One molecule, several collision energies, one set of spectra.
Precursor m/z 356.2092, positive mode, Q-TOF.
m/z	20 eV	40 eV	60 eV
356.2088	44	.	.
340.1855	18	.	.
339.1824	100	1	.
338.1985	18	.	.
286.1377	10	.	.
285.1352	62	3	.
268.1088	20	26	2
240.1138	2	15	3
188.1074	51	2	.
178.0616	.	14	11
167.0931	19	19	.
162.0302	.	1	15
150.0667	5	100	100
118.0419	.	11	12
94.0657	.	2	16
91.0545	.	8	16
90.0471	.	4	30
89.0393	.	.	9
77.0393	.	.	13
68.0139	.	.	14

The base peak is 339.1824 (C19H23N4O2+) when the collision energy is low and 150.0667 (C7H8N3O+) when it is high.
By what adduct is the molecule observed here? [M+H]+
Fragment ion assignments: 339.1824 C19H23N4O2+, 338.1985 C19H24N5O+, 285.1352 C15H17N4O2+, 268.1088 C15H14N3O2+, 240.1138 C14H14N3O+, 188.1074 C12H14NO+, 178.0616 C8H8N3O2+, 167.0931 C7H11N4O+
What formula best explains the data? C19H25N5O2
What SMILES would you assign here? C=CCN(C)Cc1ccc(C(=O)Nc2c(C(C)C)n[nH]c2C(N)=O)cc1
